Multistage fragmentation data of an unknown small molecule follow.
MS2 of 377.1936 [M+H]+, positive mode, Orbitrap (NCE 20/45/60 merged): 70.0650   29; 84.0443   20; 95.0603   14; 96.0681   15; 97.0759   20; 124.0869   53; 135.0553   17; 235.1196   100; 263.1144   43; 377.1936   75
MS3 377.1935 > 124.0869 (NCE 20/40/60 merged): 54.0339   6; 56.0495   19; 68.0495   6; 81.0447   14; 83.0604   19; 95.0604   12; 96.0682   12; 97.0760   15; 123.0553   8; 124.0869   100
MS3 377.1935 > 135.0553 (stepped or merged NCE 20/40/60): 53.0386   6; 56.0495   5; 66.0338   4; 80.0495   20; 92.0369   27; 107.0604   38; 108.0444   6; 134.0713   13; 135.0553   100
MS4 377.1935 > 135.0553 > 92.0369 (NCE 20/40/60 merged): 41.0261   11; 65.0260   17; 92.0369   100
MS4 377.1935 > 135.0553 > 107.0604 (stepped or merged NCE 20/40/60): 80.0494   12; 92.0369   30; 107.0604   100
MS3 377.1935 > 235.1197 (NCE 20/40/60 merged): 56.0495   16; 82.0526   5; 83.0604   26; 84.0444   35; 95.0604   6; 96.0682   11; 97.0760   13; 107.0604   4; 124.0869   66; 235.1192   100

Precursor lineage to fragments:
C17H25N6O4+ -(C11H15N3O4)-> C6H10N3+
C17H25N6O4+ -(C10H18N4O3)-> C7H7N2O+ -(C2H3O)-> C5H4N2+
C17H25N6O4+ -(C10H18N4O3)-> C7H7N2O+ -(CO)-> C6H7N2+
C17H25N6O4+ -(C6H10N2O2)-> C11H15N4O2+
formula	C17H24N6O4
smiles	C1CCN(C(=O)C(Cc2cncn2C)NC(=O)C2CCC(=O)N2)C1C(N)=O
name	L-Prolinamide,5-oxo-L-prolyl-3-methyl-L-histidyl-
